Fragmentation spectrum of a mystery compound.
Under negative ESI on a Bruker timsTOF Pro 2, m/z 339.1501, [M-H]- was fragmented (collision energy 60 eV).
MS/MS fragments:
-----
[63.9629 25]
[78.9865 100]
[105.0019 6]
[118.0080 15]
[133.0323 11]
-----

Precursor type [M-H]-; M(neutral) = 339.1501 + 1.0073 = 340.1574 Da.
Note: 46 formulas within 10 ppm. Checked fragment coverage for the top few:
C15H24N4O3S +1.4 ppm, 100%
C14H28O7S +5.3 ppm, 100%
C12H28N4O3S2 -8.5 ppm, 100%
Both C15H24N4O3S and C14H28O7S annotate the same product ions, yet the formula is C15H24N4O3S (+1.4 ppm, RDBE 6).
Annotated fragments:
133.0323 C5H9O2S-, loss of C10H14N4O
105.0019 C3H5O2S-, loss of C12H18N4O
78.9865 CH3O2S-, loss of C14H20N4O
63.9629 O2S-, loss of C15H23N4O
Correct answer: Cn1nccc1N1CCCC(NC(=O)C2(S(C)(=O)=O)CCC2)C1 with formula C15H24N4O3S
No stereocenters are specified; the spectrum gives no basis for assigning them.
